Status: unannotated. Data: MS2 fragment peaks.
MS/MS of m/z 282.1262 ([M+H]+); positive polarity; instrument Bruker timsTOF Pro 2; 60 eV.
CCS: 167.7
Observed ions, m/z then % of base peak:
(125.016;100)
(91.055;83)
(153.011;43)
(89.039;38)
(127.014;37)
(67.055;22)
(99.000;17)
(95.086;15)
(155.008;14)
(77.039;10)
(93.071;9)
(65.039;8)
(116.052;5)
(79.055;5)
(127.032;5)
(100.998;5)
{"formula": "C15H20ClNO2", "smiles": "Cc1cccc(C(=O)NC2CCC(CO)CC2)c1Cl"}
